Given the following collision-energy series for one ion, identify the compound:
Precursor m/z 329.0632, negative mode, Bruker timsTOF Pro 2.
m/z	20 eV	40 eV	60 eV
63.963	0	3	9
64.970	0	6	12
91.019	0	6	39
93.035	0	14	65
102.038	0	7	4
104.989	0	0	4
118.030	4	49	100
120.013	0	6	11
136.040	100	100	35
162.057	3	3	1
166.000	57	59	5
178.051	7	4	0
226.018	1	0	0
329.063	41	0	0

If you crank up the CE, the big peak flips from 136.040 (C7H6NO2-) to 118.030 (C7H4NO-).
Give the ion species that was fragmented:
[M-H]-
Can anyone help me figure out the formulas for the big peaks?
166.000 C4H8NO2S2-; 136.040 C7H6NO2-; 120.013 C3H6NO2S-; 118.030 C7H4NO-; 93.035 C6H5O-; 91.019 C6H3O-; 64.970 HO2S-
Identify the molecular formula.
C13H18N2O4S2
Putative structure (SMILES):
Oc1ccccc1C(=O)NCCS(=O)(=O)N1CCSCC1
